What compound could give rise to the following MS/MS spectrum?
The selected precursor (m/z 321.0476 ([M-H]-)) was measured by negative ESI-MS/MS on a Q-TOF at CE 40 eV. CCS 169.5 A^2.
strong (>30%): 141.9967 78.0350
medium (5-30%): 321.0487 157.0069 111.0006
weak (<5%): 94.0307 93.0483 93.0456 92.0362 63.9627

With [M-H]- as the ion type, we get M = 321.0476 + 1.0073 = 322.0549.
Elemental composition C15H15ClN2O2S (+1.9 ppm, RDBE 9), picked from 96 formulas within 10 ppm.
Interpretation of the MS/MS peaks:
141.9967 C5H4NO2S-, loss of C10H10ClN
111.0006 C6H4Cl-, loss of C9H10N2O2S
78.0350 C5H4N-, loss of C10H10ClNO2S
Suggested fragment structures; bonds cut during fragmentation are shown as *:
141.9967 *S(=O)(=O)c1cccnc1
111.0006 *c1ccc(Cl)cc1
78.0350 *c1cccnc1
Everything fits N-[(4-chlorophenyl)(cyclopropyl)methyl]pyridine-3-sulfonamide, C15H15ClN2O2S, SMILES O=S(=O)(NC(c1ccc(Cl)cc1)C1CC1)c1cccnc1.
Can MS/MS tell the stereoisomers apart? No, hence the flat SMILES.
